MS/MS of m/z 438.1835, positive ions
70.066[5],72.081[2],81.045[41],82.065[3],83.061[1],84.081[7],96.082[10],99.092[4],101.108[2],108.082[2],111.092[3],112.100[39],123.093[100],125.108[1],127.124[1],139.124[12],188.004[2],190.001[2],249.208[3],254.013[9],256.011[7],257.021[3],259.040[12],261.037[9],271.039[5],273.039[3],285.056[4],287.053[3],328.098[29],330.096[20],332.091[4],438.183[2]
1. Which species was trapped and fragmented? [M+H]+
2. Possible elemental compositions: C22H29FNO5P (-1.2 ppm), C21H29Cl2N5O (+3.0 ppm), C16H34ClF2N3O2S2 (+3.0 ppm), C19H30F3N3OS2 (-4.6 ppm); 174 CHNOPSFCl formulas within 10 ppm
3. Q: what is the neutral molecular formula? C21H29Cl2N5O
4. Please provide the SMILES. CC(C(=O)Nc1cccc(Cl)c1Cl)N1CCCN(Cc2nccn2C(C)C)CC1
5. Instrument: Bruker timsTOF Pro 2
6. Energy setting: 40 eV
7. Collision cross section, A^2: 205.0
